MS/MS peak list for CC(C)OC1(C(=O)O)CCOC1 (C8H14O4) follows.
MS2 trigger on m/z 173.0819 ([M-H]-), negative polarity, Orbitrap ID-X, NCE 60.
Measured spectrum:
mass:
41.003, 43.019, 57.034, 59.050
Intensity:
18, 53, 100, 33
assignment:
C2HO-, C2H3O-, C3H5O-, C3H7O-
